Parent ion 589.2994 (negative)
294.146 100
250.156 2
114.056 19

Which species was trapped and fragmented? [2M-H]-
What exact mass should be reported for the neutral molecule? 295.1532
Give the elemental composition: C14H21N3O4
Identify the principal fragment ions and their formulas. 294.146 C14H20N3O4-, 114.056 C5H8NO2-
SMILES: CCCc1noc(CCCC(=O)N2CCC(C(=O)O)C2)n1
Which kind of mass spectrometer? Bruker timsTOF Pro 2
Collision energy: 20/40/60 eV combined
Collision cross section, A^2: 243.9
